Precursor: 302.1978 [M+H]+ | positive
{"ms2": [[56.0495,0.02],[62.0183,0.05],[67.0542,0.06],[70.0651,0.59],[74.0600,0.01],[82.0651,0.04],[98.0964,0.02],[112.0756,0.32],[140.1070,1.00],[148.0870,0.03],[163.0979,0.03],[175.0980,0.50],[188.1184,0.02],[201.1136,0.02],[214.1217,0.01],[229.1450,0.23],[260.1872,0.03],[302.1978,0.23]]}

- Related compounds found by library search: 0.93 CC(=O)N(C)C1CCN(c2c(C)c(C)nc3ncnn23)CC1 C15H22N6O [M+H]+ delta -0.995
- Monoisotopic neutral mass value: 301.1903
- Top-ranked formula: C16H23N5O
- Peak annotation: 260.1872 C14H22N5+; 229.1450 C13H17N4+; 175.0980 C9H11N4+; 140.1070 C8H14NO+; 112.0756 C6H10NO+; 82.0651 C5H8N+; 70.0651 C4H8N+; 67.0542 C5H7+
- NEUTRAL_LOSSES: C2H2O (ketene) to 260.1872
- Structure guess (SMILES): CC(=O)N(C)C1CCN(c2cc(C)nc3cc(C)nn23)CC1
- Instrument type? Orbitrap ID-X
- CE: NCE 45
